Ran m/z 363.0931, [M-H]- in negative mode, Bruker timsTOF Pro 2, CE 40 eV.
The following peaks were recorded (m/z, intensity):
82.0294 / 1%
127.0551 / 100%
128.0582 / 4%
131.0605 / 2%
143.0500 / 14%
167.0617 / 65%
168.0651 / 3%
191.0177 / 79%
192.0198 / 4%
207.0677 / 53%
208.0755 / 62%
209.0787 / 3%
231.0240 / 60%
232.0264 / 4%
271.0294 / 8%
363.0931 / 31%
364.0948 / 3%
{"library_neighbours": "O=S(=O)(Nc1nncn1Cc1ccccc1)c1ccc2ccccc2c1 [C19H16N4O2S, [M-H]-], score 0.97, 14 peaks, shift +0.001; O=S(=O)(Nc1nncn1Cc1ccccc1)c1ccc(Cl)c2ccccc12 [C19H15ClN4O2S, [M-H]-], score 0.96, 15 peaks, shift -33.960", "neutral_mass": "364.0994", "formula": "C19H16N4O2S", "fragments": "271.0294 C12H7N4O2S-, 191.0177 C10H7O2S-, 127.0551 C10H7-", "neutral_losses": "C7H8 (toluene) to 271.0294", "smiles": "O=S(=O)(Nc1nncn1Cc1ccccc1)c1cccc2ccccc12"}
